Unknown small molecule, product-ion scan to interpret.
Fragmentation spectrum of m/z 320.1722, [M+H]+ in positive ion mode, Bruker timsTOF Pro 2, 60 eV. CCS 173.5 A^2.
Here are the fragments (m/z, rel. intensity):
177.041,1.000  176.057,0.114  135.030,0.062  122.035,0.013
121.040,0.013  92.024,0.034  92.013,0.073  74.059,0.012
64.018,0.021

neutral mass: 319.1644
formula: C15H21N5O3
smiles: CC(C)C1COCCN(C(=O)c2n[nH]c3c(=O)n(C)cnc23)C1
